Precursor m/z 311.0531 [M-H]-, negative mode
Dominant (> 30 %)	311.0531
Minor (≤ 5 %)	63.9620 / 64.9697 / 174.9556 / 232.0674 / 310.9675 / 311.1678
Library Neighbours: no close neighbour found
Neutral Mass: 312.0602
Formula: C13H16N2O3S2
Rdbe: 7
Instrument: Orbitrap ID-X
Collision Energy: NCE 20
